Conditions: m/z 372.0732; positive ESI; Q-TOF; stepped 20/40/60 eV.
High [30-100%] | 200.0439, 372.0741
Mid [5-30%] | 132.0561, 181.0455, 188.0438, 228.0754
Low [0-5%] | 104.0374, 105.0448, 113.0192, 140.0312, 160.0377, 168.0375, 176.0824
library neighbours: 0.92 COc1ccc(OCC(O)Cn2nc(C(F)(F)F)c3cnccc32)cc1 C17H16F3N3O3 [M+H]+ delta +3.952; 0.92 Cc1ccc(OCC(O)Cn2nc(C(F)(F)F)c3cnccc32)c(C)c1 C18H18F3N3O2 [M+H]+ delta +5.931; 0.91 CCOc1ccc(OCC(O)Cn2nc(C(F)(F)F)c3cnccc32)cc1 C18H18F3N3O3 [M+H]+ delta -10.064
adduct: [M+H]+
neutral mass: 371.0648
formula: C16H13ClF3N3O2
fragments: 188.0438 C7H5F3N3+, 132.0561 C7H6N3+
smiles: OC(COc1ccc(Cl)cc1)Cn1nc(C(F)(F)F)c2cnccc21
